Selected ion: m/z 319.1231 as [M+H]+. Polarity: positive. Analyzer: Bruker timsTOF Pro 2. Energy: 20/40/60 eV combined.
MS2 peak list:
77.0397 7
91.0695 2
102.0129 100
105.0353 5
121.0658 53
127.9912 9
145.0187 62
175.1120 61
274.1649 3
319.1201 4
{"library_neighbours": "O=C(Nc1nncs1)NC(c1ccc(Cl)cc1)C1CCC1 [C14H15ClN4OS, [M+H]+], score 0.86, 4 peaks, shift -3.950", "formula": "C15H18N4O2S", "groups": "methoxy, urea, benzene ring", "smiles": "COc1ccc(C2(NC(=O)Nc3nncs3)CCCC2)cc1"}
